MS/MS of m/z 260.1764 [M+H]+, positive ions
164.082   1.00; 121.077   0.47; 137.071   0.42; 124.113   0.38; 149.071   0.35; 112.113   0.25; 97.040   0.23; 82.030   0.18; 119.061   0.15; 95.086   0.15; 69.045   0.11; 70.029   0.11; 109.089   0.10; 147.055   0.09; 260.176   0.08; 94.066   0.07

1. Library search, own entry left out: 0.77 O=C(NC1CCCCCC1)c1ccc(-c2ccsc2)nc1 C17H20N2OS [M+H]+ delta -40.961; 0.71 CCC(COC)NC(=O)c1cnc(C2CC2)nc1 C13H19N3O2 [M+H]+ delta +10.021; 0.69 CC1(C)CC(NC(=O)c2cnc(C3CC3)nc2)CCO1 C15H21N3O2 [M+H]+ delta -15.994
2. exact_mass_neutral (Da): 259.1685
3. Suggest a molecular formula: C15H21N3O
4. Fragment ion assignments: 164.082 C8H10N3O+, 149.071 C8H9N2O+, 124.113 C8H14N+, 121.077 C7H9N2+, 112.113 C7H14N+
5. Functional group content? amide; pyrimidine
6. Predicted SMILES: N(C(=O)c1cnc(C2CC2)nc1)C1CCCC1(C)C
7. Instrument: Bruker timsTOF Pro 2
8. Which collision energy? 40 eV
9. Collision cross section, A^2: 172.9
